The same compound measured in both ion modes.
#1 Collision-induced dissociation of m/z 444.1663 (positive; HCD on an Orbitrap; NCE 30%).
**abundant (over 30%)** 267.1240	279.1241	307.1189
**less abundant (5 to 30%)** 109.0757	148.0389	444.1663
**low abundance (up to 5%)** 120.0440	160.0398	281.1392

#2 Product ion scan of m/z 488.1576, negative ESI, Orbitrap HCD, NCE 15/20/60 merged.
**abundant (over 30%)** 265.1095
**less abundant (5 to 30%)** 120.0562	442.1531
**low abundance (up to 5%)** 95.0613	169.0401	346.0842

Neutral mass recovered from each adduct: 443.1590 from 444.1663 as [M+H]+; 443.1594 from 488.1576 as [M+HCOO]-.
Formula	C24H21N5O4
Fragments	from the [M+HCOO]- precursor, 442.1531 C24H20N5O4-, 346.0842 C19H12N3O4-, 265.1095 C15H13N4O-, 169.0401 C10H5N2O-
Smiles	c1ccc(-c2cc(=O)n(CC(=O)Nc3ccc4c(c3)OCO4)c(-n3nc(C)cc3C)n2)cc1
